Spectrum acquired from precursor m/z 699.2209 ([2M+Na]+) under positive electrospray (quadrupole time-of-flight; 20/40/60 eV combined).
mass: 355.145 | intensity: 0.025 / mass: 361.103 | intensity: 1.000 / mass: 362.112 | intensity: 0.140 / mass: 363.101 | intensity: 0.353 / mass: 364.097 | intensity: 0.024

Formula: C15H19ClN4O3
